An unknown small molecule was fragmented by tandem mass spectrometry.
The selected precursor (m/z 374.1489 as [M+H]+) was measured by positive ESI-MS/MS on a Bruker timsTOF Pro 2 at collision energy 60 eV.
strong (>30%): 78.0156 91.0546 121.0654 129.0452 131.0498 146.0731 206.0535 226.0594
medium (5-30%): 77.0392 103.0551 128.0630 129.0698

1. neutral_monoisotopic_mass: 373.1402
2. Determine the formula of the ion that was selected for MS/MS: C20H19F3N3O+
3. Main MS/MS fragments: 226.0594 C10H7F3N3+, 131.0498 C9H7O+, 129.0698 C10H9+, 129.0452 C8H5N2+, 121.0654 C8H9O+, 91.0546 C7H7+
4. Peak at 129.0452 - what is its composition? C8H5N2+
5. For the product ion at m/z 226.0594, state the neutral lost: C10H12O
6. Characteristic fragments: 121.0654 = methoxybenzyl, 91.0546 = benzyl/tropylium
7. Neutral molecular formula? C20H18F3N3O
8. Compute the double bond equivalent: 12
9. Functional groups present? methoxy; aniline nitrogen; benzene ring; pyrimidine; trifluoromethyl
10. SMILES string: COc1ccc(CC2CN(c3nc(C(F)(F)F)nc4ccccc34)C2)cc1
